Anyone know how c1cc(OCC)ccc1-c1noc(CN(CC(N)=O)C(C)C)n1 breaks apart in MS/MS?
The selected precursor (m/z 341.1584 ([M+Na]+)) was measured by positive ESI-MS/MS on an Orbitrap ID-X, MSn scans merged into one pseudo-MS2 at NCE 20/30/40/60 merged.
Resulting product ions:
MEDIUM:
129.1026 / 151.0843 / 87.0553 / 42.0339
STRONG:
341.1585 / 299.1121
